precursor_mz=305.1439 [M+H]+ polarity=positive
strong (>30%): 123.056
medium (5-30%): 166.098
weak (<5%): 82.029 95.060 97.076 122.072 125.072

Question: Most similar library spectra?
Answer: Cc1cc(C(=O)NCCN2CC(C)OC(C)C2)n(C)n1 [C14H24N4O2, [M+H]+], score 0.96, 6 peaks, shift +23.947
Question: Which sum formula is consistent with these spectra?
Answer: C15H20N4OS
Question: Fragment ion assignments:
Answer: 166.098 C8H12N3O+, 123.056 C6H7N2O+
Question: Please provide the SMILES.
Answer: Cc1cc(C(=O)NCCN2CCc3sccc3C2)n(C)n1
Question: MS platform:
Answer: Bruker timsTOF Pro 2
Question: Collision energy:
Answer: 60 eV
Question: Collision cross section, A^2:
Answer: 175.0
